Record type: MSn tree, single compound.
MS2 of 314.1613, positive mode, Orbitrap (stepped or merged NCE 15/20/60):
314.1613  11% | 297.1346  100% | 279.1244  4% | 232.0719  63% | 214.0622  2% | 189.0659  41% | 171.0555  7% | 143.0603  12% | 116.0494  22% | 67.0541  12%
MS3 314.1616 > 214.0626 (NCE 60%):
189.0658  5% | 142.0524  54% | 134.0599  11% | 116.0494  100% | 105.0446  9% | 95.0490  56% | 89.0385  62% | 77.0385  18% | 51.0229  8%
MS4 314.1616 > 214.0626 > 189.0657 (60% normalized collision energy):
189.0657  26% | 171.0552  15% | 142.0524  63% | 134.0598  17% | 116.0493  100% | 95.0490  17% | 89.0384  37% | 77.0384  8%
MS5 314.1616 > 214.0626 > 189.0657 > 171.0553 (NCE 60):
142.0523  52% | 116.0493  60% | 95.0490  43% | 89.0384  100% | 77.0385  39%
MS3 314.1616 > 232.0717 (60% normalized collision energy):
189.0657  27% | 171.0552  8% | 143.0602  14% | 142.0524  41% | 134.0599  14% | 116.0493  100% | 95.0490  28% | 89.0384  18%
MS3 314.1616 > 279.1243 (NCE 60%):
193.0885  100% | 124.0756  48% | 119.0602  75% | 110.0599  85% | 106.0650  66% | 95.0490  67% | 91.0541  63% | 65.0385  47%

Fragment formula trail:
C16H20N5O2+ -(C5H12N2)-> C11H8N3O2+
C16H20N5O2+ -(H5NO)-> C16H15N4O+
1. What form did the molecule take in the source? [M+H]+
2. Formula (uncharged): C16H19N5O2
3. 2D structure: NC(=O)c1cc(C(=O)NCC(N)C2CC2)nn1-c1ccccc1
